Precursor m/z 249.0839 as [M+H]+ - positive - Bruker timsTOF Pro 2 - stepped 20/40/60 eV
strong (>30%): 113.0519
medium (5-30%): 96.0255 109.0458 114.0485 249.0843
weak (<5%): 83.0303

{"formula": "C13H10F2N2O", "rdbe": "9", "smiles": "O=C(Cc1cccc(F)c1)Nc1ccncc1F"}
